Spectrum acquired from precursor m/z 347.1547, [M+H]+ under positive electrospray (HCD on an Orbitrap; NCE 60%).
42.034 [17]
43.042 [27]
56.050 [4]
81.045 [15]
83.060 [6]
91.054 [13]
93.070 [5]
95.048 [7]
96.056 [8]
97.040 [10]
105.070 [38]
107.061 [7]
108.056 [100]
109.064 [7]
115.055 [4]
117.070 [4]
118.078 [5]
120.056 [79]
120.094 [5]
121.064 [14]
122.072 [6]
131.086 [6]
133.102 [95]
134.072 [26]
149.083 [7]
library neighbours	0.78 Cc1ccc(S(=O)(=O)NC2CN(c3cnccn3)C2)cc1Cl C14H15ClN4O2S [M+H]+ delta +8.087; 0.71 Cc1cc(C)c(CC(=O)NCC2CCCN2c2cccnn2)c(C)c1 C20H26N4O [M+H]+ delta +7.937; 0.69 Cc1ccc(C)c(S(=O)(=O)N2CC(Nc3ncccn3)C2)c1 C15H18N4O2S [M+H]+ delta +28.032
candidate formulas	C12H25F2N2O5P (+1.5 ppm), C16H27ClN2O2S (-2.2 ppm), C17H28ClO3P (+2.8 ppm), C17H22N4O2S (+3.1 ppm), C9H27ClN8S2 (-4.2 ppm); 35 CHNOPSFCl formulas within 5 ppm
formula	C17H22N4O2S
precursor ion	C17H23N4O2S+
smiles	Cc1cc(C)c(C)c(S(=O)(=O)NC2CN(c3cnccn3)C2)c1C
name	2,3,5,6-tetramethyl-N-[1-(pyrazin-2-yl)azetidin-3-yl]benzene-1-sulfonamide
